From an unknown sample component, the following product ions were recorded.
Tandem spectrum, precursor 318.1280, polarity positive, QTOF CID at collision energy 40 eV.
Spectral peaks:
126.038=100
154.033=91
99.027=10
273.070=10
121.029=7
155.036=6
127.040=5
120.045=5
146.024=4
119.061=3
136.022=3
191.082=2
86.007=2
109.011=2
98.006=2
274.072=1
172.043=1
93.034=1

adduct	[M+H]+
formula	C16H19N3O2S
smiles	CCNC(=O)c1ccc(NC(=O)c2ncsc2C(C)C)cc1
name	N-[4-(ethylcarbamoyl)phenyl]-5-(propan-2-yl)-1,3-thiazole-4-carboxamide
